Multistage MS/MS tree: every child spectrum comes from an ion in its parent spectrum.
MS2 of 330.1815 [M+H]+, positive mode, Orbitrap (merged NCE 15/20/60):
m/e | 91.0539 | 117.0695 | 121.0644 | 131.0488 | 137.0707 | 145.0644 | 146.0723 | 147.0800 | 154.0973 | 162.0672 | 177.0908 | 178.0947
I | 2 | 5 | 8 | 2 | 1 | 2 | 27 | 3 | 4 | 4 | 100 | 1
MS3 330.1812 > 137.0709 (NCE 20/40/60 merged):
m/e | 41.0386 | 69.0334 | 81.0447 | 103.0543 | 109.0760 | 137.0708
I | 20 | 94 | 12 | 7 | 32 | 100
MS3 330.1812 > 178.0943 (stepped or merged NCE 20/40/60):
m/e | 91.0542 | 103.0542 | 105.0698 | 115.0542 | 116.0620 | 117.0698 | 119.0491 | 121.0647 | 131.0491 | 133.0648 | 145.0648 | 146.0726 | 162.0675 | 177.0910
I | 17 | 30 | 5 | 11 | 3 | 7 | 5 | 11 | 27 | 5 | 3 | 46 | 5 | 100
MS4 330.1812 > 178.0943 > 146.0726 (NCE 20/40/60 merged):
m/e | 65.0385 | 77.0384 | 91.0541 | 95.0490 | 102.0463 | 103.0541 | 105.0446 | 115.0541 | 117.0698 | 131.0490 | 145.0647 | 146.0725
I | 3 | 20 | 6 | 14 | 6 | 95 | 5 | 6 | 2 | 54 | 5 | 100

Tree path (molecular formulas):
C18H24N3O3+ -(C11H15NO2)-> C7H9N2O+
1. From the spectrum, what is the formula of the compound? C18H23N3O3
2. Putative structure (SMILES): COc1cc2c(cc1OC)C(NC(=O)CCCn1cccn1)CC2
3. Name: N-(5,6-dimethoxy-2,3-dihydro-1H-inden-1-yl)-4-(1H-pyrazol-1-yl)butanamide
